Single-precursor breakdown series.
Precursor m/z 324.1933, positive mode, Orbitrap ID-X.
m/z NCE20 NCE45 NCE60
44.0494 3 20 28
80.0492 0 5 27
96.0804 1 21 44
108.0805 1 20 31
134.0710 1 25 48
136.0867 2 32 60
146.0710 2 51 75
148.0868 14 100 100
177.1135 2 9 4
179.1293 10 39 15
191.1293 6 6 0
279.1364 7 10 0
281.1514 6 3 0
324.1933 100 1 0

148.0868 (C8H10N3+) becomes the base peak at high energy, while 324.1933 (C17H22N7+) holds that role at low energy.
Adduct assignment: [M+H]+
Major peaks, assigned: 179.1293 C9H15N4+, 148.0868 C8H10N3+, 146.0710 C8H8N3+, 136.0867 C7H10N3+, 134.0710 C7H8N3+, 108.0805 C7H10N+, 96.0804 C6H10N+, 80.0492 C5H6N+
Empirical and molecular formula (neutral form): C17H21N7
Enter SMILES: Cc1nc(C2CN(C)CC23CN(c2ccc(C#N)c(C)n2)C3)n[nH]1
